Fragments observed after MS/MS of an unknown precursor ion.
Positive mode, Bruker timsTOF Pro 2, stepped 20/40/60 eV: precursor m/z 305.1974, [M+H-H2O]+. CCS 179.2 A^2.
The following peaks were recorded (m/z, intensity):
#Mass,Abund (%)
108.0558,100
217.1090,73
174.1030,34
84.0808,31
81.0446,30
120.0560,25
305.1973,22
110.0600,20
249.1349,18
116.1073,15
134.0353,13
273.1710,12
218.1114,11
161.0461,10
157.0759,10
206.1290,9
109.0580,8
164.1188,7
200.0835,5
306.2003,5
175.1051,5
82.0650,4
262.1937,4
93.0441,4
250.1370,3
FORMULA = C16H26N4O3
GROUPS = alcohol, methoxy, nitrile, urea
SMILES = COCCC(C)(O)CNC(=O)Nc1cc(C#N)cn1C(C)(C)C
